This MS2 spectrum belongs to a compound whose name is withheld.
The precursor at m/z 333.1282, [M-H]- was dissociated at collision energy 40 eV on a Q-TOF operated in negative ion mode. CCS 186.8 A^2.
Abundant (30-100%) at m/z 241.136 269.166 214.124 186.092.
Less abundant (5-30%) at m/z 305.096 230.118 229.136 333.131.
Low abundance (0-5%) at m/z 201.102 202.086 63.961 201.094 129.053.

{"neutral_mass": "334.1351", "precursor_ion": "C17H21N2O3S-", "fragments": "305.096 C15H17N2O3S-; 214.124 C14H16NO-; 186.092 C12H12NO-", "neutral_losses": "C2H4 (ethylene) to 305.096", "formula": "C17H22N2O3S", "rdbe": "8", "groups": "amide, sulfonamide, benzene ring, pyrrolidine", "smiles": "C=CCNS(=O)(=O)c1ccc(C(=O)N2CCC3(CCC3)C2)cc1"}
